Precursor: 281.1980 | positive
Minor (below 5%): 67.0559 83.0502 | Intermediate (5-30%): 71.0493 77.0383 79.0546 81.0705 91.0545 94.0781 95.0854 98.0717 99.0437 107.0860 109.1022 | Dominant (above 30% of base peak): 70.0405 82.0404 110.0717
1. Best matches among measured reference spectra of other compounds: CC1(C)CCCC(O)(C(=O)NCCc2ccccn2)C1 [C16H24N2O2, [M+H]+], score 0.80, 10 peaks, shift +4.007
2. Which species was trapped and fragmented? [M+H]+
3. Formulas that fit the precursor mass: C11H25FN4O3 (-1.2 ppm), C14H24N4O2 (+2.8 ppm), C13H29ClN2O2 (-3.7 ppm), C11H28N4O2S (-9.2 ppm); 7 CHNOPSFCl formulas within 10 ppm
4. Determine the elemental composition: C14H24N4O2
5. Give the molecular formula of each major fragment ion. 110.0717 C5H8N3+, 109.1022 C8H13+, 82.0404 C3H4N3+, 71.0493 C4H7O+, 70.0405 C2H4N3+
6. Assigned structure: CCn1ncnc1CNC(=O)C1CCCOC1C(C)C
7. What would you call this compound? N-[(1-ethyl-1H-1,2,4-triazol-5-yl)methyl]-2-(propan-2-yl)oxane-3-carboxamide
8. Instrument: Bruker timsTOF Pro 2
9. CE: 60 eV
10. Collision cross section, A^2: 169.2
